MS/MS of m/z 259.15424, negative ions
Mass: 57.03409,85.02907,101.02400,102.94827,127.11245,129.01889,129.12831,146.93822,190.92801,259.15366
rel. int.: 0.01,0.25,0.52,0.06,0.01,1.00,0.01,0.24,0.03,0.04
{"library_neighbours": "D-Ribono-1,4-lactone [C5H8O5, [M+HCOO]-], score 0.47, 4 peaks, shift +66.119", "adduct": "[M-H]-", "candidate_formulas": "C14H25FOS (+1.9 ppm), C7H17FN10 (-2.5 ppm), C13H24O5 (-3.3 ppm); 4 CHNOPSFCl formulas within 5 ppm", "formula": "C13H24O5", "fragments": "129.01889 C5H5O4-, 101.02400 C4H5O3-, 85.02907 C4H5O2-", "smiles": "O=C(OCCCCCCCC)C(O)CCC(=O)O", "instrument": "Orbitrap ID-X", "collision_energy": "NCE 20"}
